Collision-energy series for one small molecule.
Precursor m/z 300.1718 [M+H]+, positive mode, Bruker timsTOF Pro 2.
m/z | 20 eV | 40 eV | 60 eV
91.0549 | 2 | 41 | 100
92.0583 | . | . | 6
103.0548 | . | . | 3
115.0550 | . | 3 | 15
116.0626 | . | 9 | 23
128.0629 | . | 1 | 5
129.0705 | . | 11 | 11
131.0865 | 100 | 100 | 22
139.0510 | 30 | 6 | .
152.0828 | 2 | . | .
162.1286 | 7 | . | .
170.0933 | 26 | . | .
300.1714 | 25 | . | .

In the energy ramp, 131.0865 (C10H11+) starts as the base peak and 91.0549 (C7H7+) ends as it.
What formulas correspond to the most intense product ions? 170.0933 C7H12N3O2+; 139.0510 C6H7N2O2+; 131.0865 C10H11+; 129.0705 C10H9+; 116.0626 C9H8+; 115.0550 C9H7+; 91.0549 C7H7+. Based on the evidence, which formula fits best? C17H21N3O2. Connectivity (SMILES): Cc1noc(CCC(=O)N(C)C2CCc3ccccc3C2)n1. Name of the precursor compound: N-methyl-3-(3-methyl-1,2,4-oxadiazol-5-yl)-N-(1,2,3,4-tetrahydronaphthalen-2-yl)propanamide.
